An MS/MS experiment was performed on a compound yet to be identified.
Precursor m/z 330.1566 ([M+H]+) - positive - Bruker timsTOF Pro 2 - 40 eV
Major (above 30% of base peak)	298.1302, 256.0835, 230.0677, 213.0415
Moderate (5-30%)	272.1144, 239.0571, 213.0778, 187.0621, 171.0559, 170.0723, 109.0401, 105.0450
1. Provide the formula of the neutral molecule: C16H19N5O3
2. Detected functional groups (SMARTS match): methoxy, pyridine, imidazole, pyrimidine
3. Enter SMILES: CCCn1c(=O)[nH]c(=O)c2c1nc(-c1ccccn1)n2CCOC
